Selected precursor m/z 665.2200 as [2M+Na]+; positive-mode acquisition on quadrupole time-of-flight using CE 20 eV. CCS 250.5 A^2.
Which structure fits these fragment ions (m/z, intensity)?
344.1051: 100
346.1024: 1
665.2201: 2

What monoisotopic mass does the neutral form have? 321.1147
What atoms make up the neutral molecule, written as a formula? C15H19N3O3S
